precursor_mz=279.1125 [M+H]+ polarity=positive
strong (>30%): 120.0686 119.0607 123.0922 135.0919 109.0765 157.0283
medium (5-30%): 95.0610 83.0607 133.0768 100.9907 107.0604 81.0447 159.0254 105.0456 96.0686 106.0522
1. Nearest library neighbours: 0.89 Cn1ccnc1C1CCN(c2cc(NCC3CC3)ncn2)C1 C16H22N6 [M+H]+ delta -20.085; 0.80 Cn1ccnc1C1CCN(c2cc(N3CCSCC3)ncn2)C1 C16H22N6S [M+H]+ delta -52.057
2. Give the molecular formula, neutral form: C12H15ClN6
3. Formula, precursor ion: C12H16ClN6+
4. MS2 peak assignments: 123.0922 C7H11N2+, 120.0686 C7H8N2+, 119.0607 C7H7N2+
5. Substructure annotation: pyrrolidine; imidazole; pyrimidine; aryl chloride
6. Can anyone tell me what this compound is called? 5-chloro-6-[3-(1-methyl-1H-imidazol-2-yl)pyrrolidin-1-yl]pyrimidin-4-amine
7. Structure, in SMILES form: Cn1ccnc1C1CCN(c2ncnc(N)c2Cl)C1
8. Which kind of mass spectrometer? Bruker timsTOF Pro 2
9. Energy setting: 60 eV
10. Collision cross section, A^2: 157.5
